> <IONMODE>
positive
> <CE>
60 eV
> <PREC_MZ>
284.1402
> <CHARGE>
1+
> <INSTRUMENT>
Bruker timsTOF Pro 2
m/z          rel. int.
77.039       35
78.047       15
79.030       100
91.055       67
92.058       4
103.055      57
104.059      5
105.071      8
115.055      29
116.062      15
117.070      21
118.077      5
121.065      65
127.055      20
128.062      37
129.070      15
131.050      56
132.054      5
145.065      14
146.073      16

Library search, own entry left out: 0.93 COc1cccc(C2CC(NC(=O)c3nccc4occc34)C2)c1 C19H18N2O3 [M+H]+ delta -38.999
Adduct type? [M+H]+
Which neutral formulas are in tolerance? C16H17N3O2 (+3.0 ppm), C12H23ClFNO3 (-7.5 ppm), C11H17F4N3O (+7.6 ppm); 20 CHNOPSFCl formulas within 10 ppm
Identify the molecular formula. C16H17N3O2
Annotate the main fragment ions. 131.050 C9H7O+; 121.065 C8H9O+; 103.055 C8H7+; 91.055 C7H7+; 79.030 C4H3N2+
Proposed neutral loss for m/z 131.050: C7H11N3O
Report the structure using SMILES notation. COc1ccc(C2CCN(C(=O)c3cnccn3)C2)cc1
Identified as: 2-[3-(4-methoxyphenyl)pyrrolidine-1-carbonyl]pyrazine
